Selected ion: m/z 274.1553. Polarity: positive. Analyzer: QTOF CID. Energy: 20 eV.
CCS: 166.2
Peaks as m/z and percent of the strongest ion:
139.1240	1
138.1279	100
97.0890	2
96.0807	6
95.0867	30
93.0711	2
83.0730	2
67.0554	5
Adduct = [M+H]+
Formula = C15H19N3O2
Smiles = o1ccc(-c2noc(CN(C)C(C3CC3)C3CC3)n2)c1
